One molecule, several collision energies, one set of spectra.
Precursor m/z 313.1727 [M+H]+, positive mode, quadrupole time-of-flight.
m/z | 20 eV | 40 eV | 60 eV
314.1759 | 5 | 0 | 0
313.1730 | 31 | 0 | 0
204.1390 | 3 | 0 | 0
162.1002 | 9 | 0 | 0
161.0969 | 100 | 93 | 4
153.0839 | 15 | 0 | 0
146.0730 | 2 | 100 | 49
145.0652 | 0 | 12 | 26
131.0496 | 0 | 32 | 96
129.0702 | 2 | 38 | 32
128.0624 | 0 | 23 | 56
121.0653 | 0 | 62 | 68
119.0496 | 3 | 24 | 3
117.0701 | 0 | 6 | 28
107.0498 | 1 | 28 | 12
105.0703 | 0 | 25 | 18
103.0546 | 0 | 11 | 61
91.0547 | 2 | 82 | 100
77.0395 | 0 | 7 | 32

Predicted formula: C16H22F2N2O2
Report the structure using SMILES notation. COc1cccc(C2CC(N(C)CC(=O)NCC(F)F)C2)c1
Compound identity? N-(2,2-difluoroethyl)-2-{methyl[(1r,3r)-3-(3-methoxyphenyl)cyclobutyl]amino}acetamide
